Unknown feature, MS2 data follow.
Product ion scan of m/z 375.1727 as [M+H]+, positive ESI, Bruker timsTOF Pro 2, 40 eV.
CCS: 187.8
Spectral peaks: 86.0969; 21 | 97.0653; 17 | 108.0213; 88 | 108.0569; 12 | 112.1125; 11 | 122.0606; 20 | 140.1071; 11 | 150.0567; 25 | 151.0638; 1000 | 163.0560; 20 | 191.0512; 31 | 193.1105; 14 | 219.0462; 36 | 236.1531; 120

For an [M+H]+ ion, the uncharged species has mass 375.1727 - 1.0073 = 374.1654 Da.
Mass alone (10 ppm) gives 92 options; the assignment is C20H23FN2O4, error +3.3 ppm, RDBE 10.
Interpretation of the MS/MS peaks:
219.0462 C12H8FO3+, loss of C8H16N2O
191.0512 C11H8FO2+, loss of C9H16N2O2
Fragmentation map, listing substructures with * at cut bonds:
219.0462 *C(=O)c1ccc(COc2ccc(F)cc2)o1
191.0512 *c1ccc(COc2ccc(F)cc2)o1
These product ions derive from CCCC1(C)C(=O)NCCN1C(=O)c1ccc(COc2ccc(F)cc2)o1, molecular formula C20H23FN2O4.
